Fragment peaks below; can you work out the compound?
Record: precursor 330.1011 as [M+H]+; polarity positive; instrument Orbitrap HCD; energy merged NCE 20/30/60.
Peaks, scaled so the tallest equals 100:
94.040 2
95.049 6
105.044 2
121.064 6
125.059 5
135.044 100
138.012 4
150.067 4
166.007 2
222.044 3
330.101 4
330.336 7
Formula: C15H15N5O2S
Smiles: CCn1nnc2c(SCC(=O)c3ccc(OC)cc3)ncnc21
